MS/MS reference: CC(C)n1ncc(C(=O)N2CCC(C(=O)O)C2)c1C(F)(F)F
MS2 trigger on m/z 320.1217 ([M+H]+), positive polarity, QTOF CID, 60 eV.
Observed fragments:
87.004:20 115.995:6 120.020:28 125.015:10 141.010:6 143.006:25 145.023:32 163.012:100
CCS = 168.8
